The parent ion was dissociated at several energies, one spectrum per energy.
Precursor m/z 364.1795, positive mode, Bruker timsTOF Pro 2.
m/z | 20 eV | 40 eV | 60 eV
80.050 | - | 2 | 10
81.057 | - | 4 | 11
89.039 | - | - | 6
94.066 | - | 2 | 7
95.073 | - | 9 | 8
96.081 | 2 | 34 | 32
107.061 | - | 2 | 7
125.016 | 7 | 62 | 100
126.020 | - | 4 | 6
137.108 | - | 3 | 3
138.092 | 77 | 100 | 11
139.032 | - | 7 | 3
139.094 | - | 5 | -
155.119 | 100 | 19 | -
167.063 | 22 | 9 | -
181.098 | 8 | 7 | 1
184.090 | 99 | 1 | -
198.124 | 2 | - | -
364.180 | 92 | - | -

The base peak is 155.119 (C8H15N2O+) when the collision energy is low and 125.016 (C7H6Cl+) when it is high.
ADDUCT	[M+H]+
FORMULA	C19H26ClN3O2
SMILES	Cc1noc(C)c1CC(C)NC(=O)NCC(C)(C)c1cccc(Cl)c1
